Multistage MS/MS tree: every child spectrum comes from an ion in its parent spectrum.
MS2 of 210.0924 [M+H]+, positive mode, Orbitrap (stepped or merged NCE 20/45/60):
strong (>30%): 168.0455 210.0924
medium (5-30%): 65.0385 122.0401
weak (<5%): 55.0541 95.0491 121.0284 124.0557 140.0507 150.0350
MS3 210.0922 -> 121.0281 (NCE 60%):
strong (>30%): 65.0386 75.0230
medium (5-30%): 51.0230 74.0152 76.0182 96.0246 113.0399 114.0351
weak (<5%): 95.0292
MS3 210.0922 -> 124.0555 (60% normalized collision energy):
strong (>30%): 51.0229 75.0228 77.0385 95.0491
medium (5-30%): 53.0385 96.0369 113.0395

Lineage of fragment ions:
C11H13FNO2+ -(C4H8FN)-> C7H5O2+
C11H13FNO2+ -(C4H6O2)-> C7H7FN+
FORMULA	C11H12FNO2
SMILES	O=C(O)c1ccc(F)c(N2CCCC2)c1
